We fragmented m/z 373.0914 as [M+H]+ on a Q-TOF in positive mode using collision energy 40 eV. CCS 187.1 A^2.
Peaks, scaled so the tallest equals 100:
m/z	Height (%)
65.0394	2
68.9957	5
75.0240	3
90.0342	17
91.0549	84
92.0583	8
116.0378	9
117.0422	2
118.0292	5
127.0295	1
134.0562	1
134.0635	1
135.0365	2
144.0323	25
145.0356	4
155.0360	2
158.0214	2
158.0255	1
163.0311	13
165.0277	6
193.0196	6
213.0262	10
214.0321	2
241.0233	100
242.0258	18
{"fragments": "144.0323 C8H4N2O+; 68.9957 CF3+", "formula": "C18H11F3N4O2", "groups": "benzene ring, trifluoromethyl", "smiles": "FC(F)(F)c1nc(-c2ccc(-c3nc(Cc4ccccc4)no3)cc2)no1"}
